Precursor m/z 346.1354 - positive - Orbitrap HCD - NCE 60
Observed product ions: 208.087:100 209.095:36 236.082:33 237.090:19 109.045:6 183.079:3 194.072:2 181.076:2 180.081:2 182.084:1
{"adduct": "[M+H]+", "formula": "C21H16FN3O", "groups": "benzene ring, pyridine, pyrazole, aryl fluoride", "smiles": "Fc1ccc(COc2cccc(-c3[nH]ncc3-c3ccncc3)c2)cc1", "name": "LolCDE-IN-1"}
